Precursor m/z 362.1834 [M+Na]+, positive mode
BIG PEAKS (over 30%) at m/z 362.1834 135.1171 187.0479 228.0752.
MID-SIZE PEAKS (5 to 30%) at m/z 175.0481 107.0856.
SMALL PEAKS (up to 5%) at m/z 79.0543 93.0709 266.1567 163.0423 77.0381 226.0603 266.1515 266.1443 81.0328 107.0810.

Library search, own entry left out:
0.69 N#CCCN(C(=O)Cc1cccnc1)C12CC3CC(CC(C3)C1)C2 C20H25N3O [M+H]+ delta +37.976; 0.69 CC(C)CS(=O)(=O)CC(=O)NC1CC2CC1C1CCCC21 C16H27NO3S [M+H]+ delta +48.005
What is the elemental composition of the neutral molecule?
C20H25N3O2
Label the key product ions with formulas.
228.0752 C10H11N3NaO2+; 187.0479 C8H8N2NaO2+; 175.0481 C7H8N2NaO2+; 135.1171 C10H15+; 107.0856 C8H11+
Q: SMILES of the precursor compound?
COc1ccnc(C(=O)N(CCC#N)C23CC4CC(CC(C4)C2)C3)c1
Exam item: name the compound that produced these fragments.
N-(adamantan-1-yl)-N-(2-cyanoethyl)-4-methoxypyridine-2-carboxamide
Which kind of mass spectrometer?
Bruker timsTOF Pro 2
Collision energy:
40 eV
CCS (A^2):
187.6
